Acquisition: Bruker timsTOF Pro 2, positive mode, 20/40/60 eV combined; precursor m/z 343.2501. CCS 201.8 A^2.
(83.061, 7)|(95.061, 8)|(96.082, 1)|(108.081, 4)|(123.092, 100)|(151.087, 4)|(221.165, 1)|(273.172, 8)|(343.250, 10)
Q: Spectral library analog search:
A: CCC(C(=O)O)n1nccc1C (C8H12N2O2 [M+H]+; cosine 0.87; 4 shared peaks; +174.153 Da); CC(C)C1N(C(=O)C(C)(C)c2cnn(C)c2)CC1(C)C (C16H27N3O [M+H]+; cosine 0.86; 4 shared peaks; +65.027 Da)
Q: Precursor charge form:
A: [M+H]+
Q: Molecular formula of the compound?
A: C20H30N4O
Q: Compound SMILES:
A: Cc1c(NC(C)C(C)C)cccc1C(=O)NC(C)(C)c1cnn(C)c1
